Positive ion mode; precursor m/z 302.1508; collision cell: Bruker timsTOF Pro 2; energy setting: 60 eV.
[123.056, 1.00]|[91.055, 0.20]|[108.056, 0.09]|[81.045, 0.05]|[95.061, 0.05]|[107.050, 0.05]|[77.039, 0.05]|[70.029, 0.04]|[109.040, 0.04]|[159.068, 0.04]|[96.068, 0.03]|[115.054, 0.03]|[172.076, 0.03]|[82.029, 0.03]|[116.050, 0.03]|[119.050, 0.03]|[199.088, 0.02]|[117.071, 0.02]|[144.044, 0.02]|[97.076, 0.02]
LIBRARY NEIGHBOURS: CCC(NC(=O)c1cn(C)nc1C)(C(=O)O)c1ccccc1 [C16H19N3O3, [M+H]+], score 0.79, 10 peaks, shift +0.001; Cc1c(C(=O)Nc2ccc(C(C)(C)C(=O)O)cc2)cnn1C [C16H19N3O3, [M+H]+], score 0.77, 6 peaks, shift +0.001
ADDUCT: [M+H]+
FORMULA: C16H19N3O3
SMILES: O1CCN(C(=O)c2cc(C)nn2C)CC1c1cccc(O)c1
